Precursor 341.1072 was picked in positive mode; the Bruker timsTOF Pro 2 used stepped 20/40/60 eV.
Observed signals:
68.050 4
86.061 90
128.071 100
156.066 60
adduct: [M+H]+
formula: C16H18ClFN2O3
smiles: CC(=O)N1CC(O)CC1C(=O)N1CCc2c(Cl)cc(F)cc2C1
